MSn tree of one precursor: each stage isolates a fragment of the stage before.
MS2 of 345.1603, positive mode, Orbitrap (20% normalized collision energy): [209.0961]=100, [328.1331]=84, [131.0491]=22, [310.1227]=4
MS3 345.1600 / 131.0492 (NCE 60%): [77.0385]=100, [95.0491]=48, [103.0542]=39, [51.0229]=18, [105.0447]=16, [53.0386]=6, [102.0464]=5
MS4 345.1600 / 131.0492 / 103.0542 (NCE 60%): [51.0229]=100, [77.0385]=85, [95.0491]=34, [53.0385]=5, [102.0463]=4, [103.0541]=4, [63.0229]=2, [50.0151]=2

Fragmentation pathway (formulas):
C22H21N2O2+, minus C13H14N2O gives C9H7O+, minus CO gives C8H7+
1. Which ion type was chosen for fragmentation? [M+H]+
2. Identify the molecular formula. C22H20N2O2
3. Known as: N-(2-carbamoylphenyl)-2-phenethylbenzamide
4. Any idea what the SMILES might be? NC(=O)c1ccccc1NC(=O)c1ccccc1CCc1ccccc1
